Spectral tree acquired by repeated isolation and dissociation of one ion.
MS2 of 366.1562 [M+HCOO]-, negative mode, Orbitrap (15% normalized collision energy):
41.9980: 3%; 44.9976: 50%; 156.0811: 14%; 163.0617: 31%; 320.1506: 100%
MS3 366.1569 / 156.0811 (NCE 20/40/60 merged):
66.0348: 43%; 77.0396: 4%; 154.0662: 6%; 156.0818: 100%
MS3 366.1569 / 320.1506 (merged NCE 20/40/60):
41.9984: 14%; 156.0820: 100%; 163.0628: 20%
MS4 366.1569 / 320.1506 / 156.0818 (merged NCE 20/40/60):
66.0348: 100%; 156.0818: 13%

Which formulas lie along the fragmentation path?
C19H20N5O3-, minus C8H10N4O3 gives C11H10N-
C19H20N5O3-, minus CH2O2 gives C18H18N5O-, minus C7H8N4O gives C11H10N-
Proposed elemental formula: C18H19N5O. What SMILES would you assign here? O=C(NCCNc1ncccn1)C(c1ccccc1)n1cccc1.
